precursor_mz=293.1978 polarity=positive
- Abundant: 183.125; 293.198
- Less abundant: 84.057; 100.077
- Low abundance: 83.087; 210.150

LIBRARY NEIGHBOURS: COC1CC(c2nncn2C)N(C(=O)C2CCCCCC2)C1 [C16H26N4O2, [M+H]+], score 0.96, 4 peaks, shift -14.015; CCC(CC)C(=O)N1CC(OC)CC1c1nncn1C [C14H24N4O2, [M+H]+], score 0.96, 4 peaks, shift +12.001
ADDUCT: [M+H]+
CANDIDATE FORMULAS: C15H24N4O2 (+2.0 ppm), C15H32OS2 (+3.6 ppm), C14H29ClN2O2 (-4.2 ppm), C12H28N4O2S (-9.5 ppm); 10 CHNOPSFCl formulas within 10 ppm
FORMULA: C15H24N4O2
RDBE: 6
NAME: 3-[(2S,4R)-1-cyclohexanecarbonyl-4-methoxypyrrolidin-2-yl]-4-methyl-4H-1,2,4-triazole
SMILES: COC1CC(c2nncn2C)N(C(=O)C2CCCCC2)C1
INSTRUMENT: Bruker timsTOF Pro 2
COLLISION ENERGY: 20 eV
CCS: 172.9
